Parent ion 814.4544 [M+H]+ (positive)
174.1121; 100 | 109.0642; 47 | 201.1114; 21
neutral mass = 813.4511
formula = C41H67NO15
fragments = 201.1114 C10H17O4+; 174.1121 C8H16NO3+; 109.0642 C7H9O+
class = Organic oxygen compounds > Organooxygen compounds > Carbohydrates and carbohydrate conjugates
smiles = CCC(=O)OC1CC(=O)OC(C)CC=CC=CC(O)C(C)CC(CC=O)C(OC2OC(C)C(OC3CC(C)(O)C(OC(=O)CC)C(C)O3)C(N(C)C)C2O)C1OC
name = Midecamycin
instrument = Orbitrap ID-X
collision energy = 20% (normalized)
